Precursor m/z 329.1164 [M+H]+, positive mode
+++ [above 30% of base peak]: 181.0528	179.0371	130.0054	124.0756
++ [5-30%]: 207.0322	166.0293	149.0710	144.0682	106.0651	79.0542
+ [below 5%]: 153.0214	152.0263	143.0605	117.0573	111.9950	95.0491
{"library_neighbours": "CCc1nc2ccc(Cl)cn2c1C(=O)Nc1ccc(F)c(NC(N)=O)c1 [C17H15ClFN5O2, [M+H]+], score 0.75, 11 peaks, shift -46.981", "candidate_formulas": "C17H17ClN4O (+0.1 ppm), C8H18F5N4O2P (+1.1 ppm), C14H17F5O3 (-2.0 ppm), C20H15F3O (+4.9 ppm); 35 CHNOPSFCl formulas within 5 ppm", "formula": "C17H17ClN4O", "smiles": "CCc1nc2ccc(Cl)cn2c1C(=O)NCc1cc(C)ccn1", "instrument": "Orbitrap ID-X", "collision_energy": "NCE 60%"}
